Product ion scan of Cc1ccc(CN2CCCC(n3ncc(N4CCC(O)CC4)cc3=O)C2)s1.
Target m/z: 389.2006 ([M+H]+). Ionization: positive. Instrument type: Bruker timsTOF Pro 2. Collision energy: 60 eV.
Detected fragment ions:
77.0394|0.06 78.0471|0.04 84.0818|0.09 111.0272|1.00 196.1087|0.19
Collision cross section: 199.3
